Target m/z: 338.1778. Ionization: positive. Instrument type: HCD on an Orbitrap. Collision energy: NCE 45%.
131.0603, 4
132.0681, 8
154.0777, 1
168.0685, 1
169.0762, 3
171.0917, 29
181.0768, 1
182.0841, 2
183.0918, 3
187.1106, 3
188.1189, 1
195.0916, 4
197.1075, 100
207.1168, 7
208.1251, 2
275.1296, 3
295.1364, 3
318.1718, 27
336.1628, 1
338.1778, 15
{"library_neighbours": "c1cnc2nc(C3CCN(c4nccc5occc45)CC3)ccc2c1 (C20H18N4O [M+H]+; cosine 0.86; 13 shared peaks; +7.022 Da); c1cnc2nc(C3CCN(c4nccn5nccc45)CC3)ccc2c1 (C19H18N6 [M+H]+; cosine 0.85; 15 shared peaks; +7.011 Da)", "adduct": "[M+H]+", "candidate_formulas": "C13H28ClN5OS (+0.6 ppm), C19H20FN5 (+0.7 ppm), C16H29F2NS2 (-1.3 ppm), C16H21F2N5O (-2.6 ppm), C11H24FN7O2S (+2.7 ppm); 14 CHNOPSFCl formulas within 5 ppm", "formula": "C19H20FN5", "fragments": "318.1718 C19H20N5+, 197.1075 C13H13N2+, 195.0916 C13H11N2+, 183.0918 C12H11N2+, 171.0917 C11H11N2+, 169.0762 C11H9N2+, 131.0603 C8H7N2+", "smiles": "CCc1ncnc(N2CCC(c3ccc4cccnc4n3)CC2)c1F"}
